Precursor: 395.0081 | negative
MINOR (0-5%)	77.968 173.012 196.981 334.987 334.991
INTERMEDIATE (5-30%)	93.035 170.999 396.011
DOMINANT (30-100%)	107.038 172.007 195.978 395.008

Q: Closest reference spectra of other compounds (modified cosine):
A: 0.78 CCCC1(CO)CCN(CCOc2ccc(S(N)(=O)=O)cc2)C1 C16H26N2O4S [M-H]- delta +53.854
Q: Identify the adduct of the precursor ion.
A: [M-H]-
Q: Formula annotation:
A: C14H12ClF3N2O4S
Q: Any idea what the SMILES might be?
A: NS(=O)(=O)c1ccc(OCCn2cc(C(F)(F)F)cc(Cl)c2=O)cc1
Q: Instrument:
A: Bruker timsTOF Pro 2
Q: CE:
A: 20/40/60 eV combined
Q: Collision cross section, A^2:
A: 189.5
